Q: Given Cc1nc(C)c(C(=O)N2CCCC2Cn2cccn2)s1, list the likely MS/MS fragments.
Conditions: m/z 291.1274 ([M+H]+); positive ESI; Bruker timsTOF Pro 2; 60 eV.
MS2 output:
TALL (> 30 %) at m/z 112.0221 [C5H6NS+], 140.0169 [C6H6NOS+].
MEDIUM (5–30 %) at m/z 70.9956.
SHORT (≤ 5 %) at m/z 126.0375, 153.0485 [C7H9N2S+].
